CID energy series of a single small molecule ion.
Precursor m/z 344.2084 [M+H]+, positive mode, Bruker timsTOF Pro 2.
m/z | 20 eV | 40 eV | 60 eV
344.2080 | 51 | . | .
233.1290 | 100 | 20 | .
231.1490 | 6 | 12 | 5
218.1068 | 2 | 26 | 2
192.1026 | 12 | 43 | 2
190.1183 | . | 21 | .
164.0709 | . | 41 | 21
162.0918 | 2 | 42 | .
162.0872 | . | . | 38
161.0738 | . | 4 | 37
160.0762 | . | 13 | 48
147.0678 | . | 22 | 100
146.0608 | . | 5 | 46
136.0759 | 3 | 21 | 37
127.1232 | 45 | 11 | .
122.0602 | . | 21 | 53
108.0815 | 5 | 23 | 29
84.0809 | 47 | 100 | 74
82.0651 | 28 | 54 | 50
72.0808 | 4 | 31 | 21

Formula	C18H25N5O2
Smiles	CCOc1ccc(NC(=O)c2nnn(C3CCNCC3)c2C)cc1C
Name	N-(4-ethoxy-3-methylphenyl)-5-methyl-1-(piperidin-4-yl)-1H-1,2,3-triazole-4-carboxamide
